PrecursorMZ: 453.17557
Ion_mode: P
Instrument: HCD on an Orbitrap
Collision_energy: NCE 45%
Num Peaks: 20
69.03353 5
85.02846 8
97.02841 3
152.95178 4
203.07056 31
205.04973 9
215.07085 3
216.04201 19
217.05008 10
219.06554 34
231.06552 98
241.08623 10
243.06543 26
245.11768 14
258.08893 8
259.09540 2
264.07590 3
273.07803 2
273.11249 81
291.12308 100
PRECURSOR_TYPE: [M+H]+. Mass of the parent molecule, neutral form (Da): 452.1682. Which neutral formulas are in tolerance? C22H28O10 (+0.1 ppm), C17H25FN10S2 (-1.4 ppm), C19H28F4N4S2 (-1.9 ppm), C15H25FN6O9 (+3.5 ppm); 124 CHNOPSFCl formulas within 5 ppm. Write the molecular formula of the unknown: C22H28O10. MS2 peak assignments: 291.12308 C16H19O5+; 273.11249 C16H17O4+; 231.06552 C13H11O4+; 219.06554 C12H11O4+; 203.07056 C12H11O3+. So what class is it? Benzopyrans / 1-benzopyrans. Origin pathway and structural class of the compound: Polyketides / Chromanes / Chromones. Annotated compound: 5-O-Methylvisammioside. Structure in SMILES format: OCC1OC(OC(C)(C)C2Cc3c(cc4oc(C)cc(=O)c4c3OC)O2)C(O)C(O)C1O.
